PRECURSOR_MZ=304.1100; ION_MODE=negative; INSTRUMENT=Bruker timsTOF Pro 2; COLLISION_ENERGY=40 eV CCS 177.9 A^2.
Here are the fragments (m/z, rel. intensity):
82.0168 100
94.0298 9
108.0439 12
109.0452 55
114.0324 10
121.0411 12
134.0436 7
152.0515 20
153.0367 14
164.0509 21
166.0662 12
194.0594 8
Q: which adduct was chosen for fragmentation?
[M-H]-
Neutral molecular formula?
C15H16FN3O3
Substance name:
4-fluoro-3-methyl-N-[(3S,4S)-4-(1H-pyrazol-4-yloxy)oxolan-3-yl]benzamide
Compound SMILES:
Cc1cc(C(=O)NC2COCC2Oc2cn[nH]c2)ccc1F
